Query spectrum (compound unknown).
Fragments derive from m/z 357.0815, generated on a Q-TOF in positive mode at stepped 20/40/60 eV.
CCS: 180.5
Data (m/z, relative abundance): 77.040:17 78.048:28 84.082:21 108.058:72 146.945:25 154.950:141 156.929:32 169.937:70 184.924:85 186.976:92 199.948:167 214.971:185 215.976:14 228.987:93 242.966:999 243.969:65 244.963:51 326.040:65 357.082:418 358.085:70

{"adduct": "[M+H]+", "neutral_mass": "356.0736", "precursor_ion": "C15H22BrN2O3+", "fragments": "242.966 C9H8BrO3+; 214.971 C8H8BrO2+; 199.948 C7H5BrO2+; 186.976 C7H8BrO+; 154.950 C6H4Br+", "diagnostic_ions": "84.082 = tetrahydropyridinium (piperidine type)", "formula": "C15H21BrN2O3", "rdbe": "6", "groups": "amide; methoxy; secondary amine; benzene ring; piperidine; aryl bromide", "smiles": "CNC1CCN(C(=O)c2cc(OC)c(Br)c(OC)c2)CC1"}
